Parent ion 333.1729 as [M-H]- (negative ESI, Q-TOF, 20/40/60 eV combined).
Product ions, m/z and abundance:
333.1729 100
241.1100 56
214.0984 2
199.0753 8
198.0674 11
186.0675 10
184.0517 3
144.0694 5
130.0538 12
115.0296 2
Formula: C20H22N4O
Smiles: Cc1nc2cc(C(=O)N3CCN(Cc4ccccc4)CC3)ccc2[nH]1
